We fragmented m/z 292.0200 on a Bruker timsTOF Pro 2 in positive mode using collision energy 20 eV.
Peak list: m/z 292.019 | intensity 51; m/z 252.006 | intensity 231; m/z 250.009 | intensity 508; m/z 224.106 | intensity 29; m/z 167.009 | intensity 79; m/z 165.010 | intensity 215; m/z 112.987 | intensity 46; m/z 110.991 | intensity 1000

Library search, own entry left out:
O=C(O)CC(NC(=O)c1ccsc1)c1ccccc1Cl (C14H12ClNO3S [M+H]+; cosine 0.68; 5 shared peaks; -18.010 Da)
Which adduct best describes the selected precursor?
[M+H-CH3OH]+
What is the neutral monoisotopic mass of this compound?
323.0383
MolecularFormula:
C15H14ClNO3S
Report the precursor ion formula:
C14H11ClNO2S+
What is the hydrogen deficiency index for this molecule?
9
Detected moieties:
ester, amide, methoxy, benzene ring, thiophene, aryl chloride
Annotation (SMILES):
COC(=O)CC(NC(=O)c1cccs1)c1ccccc1Cl
